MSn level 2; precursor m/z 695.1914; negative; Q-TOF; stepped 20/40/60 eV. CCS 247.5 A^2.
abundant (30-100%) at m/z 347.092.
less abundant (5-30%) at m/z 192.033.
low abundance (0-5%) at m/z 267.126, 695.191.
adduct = [2M-H]-
neutral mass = 348.0989
formula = C16H17ClN4O3
fragments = 347.092 C16H16ClN4O3-, 192.033 C9H7ClN3-
groups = carboxylic acid; amide; benzene ring; piperidine; aryl chloride
smiles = Cc1nc(C(=O)N2CCCCC2C(=O)O)nn1-c1ccc(Cl)cc1
